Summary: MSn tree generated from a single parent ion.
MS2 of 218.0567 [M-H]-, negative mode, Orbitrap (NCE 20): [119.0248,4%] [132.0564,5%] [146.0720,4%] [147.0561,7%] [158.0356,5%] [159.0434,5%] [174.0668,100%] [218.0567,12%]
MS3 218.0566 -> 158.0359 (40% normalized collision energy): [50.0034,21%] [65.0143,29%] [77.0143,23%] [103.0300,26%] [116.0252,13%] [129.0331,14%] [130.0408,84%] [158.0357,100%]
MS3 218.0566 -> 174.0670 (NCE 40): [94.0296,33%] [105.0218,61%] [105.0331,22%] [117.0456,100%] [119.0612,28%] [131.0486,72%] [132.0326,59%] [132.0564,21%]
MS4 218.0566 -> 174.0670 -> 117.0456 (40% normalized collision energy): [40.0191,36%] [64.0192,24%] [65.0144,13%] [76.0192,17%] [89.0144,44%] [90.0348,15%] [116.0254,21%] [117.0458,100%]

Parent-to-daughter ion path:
C10H8N3O3- -(C2H4O2)-> C8H4N3O-
C10H8N3O3- -(CO2)-> C9H8N3O- -(C2H3NO)-> C7H5N2-
FORMULA	C10H9N3O3
SMILES	n1(C)cc(-n2cc(C(=O)O)ccc2=O)cn1
